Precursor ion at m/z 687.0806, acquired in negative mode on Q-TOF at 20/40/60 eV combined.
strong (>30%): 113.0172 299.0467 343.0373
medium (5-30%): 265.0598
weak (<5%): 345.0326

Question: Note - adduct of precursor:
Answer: [2M-H]-
Question: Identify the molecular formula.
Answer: C14H11F3N2O3S
Question: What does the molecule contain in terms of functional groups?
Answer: carboxylic acid; amide; benzene ring; thiazole; trifluoromethyl
Question: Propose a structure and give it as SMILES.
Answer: O=C(Cc1ccccc1C(F)(F)F)NCc1nc(C(=O)O)cs1
